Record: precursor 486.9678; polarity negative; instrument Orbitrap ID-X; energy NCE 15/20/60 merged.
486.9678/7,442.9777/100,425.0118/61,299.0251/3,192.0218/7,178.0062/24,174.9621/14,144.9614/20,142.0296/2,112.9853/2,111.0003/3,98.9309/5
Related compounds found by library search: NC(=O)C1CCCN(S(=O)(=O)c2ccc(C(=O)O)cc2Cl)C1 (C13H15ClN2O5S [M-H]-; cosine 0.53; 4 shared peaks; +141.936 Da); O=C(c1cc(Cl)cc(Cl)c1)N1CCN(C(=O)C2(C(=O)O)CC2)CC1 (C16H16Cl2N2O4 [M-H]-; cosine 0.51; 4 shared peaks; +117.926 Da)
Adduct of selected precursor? [M-H]-
Formula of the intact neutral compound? C19H15Cl3N2O5S
Formula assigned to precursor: C19H14Cl3N2O5S-
So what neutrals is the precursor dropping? CO2 (carbon dioxide) to 442.9777
Rings/DBs: 12
Anyone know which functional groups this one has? carboxylic acid, aniline nitrogen, sulfonamide, benzene ring, piperazine, furan, aryl chloride
Structure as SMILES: O=C(O)c1cc2c(Cl)c(N3CCN(S(=O)(=O)c4c(Cl)cccc4Cl)CC3)ccc2o1
Q: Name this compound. Vonafexor
